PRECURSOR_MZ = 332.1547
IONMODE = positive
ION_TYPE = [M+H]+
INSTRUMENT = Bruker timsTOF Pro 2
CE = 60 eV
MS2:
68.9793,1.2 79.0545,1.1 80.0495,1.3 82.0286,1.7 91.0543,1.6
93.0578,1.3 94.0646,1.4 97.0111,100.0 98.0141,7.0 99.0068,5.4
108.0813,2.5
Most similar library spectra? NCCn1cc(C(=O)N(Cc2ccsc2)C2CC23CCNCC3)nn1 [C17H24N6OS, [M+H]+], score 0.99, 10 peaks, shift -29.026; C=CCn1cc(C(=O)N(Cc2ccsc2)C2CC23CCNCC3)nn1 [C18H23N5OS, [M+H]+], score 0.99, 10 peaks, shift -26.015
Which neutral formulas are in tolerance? C11H25NO10 (-1.3 ppm), C16H21N5OS (+2.2 ppm), C15H26ClN3OS (-3.3 ppm), C16H18FN5O2 (+9.0 ppm); 42 CHNOPSFCl formulas within 10 ppm
Formula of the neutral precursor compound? C16H21N5OS
Looking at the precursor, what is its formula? C16H22N5OS+
Which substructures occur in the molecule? amide, secondary amine, piperidine, thiophene
Please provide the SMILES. Cn1cc(C(=O)N(Cc2ccsc2)C2CC23CCNCC3)nn1
Molecule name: N-{6-azaspiro[2.5]octan-1-yl}-1-methyl-N-[(thiophen-3-yl)methyl]-1H-1,2,3-triazole-4-carboxamide
